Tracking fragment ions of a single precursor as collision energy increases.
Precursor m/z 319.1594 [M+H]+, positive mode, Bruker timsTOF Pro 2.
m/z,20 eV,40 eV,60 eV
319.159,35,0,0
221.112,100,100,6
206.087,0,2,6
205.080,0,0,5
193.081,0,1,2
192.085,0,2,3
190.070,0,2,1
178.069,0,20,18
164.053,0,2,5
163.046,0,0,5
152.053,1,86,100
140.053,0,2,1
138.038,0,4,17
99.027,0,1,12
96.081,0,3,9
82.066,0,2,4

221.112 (C12H17N2S+) is most intense at low collision energy but is overtaken by 152.053 (C8H10NS+) at high collision energy.
{"fragments": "221.112 C12H17N2S+; 178.069 C10H12NS+; 152.053 C8H10NS+; 138.038 C7H8NS+", "formula": "C16H22N4OS", "smiles": "CCc1nnc(CN2CCCC(c3nc4c(s3)CCC4)C2)o1"}
